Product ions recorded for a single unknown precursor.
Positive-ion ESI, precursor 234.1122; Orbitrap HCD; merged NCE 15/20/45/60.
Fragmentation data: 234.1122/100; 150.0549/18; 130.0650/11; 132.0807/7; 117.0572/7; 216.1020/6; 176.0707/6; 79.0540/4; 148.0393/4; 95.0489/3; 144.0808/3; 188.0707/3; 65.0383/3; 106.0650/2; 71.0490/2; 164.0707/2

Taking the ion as [M+H]+, the neutral mass is 234.1122 - 1.0073 = 233.1049 Da.
5 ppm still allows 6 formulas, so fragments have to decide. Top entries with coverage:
C11H17F2NS -0.2 ppm, 12%
C13H15NO3 -1.2 ppm, 100%
C8H16ClN5O +2.5 ppm, 33%
C7H16N5O2P +3.3 ppm, 84%
C6H15N7OS -4.1 ppm, 36%
Assigned: C13H15NO3; ppm error -1.2; rings + double bonds 7.
With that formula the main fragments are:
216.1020 C13H14NO2+, loss of water (H2O)
176.0707 C10H10NO2+, loss of C3H6O
150.0549 C8H8NO2+, loss of C5H8O
148.0393 C8H6NO2+, loss of C5H10O
132.0807 C9H10N+, loss of C4H6O3
130.0650 C9H8N+, loss of C4H8O3
117.0572 C8H7N+, loss of C5H9O3
95.0489 C6H7O+, loss of C7H9NO2
79.0540 C6H7+, loss of C7H9NO3
Rough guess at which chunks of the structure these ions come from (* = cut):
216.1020 *C(=O)c1ccc(N2CC3CCC(C2)O3)cc1
95.0489 *CC1CCC(C*)O1
79.0540 *c1ccc(*)cc1
The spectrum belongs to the C13H15NO3 compound O=C(O)c1ccc(N2CC3CCC(C2)O3)cc1.
